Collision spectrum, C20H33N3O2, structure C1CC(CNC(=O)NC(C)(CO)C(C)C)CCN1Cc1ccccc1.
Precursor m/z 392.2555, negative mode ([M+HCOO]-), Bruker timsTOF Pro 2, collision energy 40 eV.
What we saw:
116.1076 ... 100
142.0859 ... 22
316.2392 ... 13
